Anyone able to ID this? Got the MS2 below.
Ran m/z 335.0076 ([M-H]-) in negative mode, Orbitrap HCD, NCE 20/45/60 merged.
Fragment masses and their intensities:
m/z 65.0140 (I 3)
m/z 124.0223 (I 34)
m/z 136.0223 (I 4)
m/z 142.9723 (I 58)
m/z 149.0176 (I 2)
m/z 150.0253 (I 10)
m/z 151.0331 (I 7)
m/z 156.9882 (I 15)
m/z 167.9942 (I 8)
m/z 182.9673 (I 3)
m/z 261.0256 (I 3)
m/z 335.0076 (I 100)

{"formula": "C15H13ClN2OS2", "smiles": "Cc1sc(NC(=O)CSc2ccc(Cl)cc2)c(C#N)c1C"}
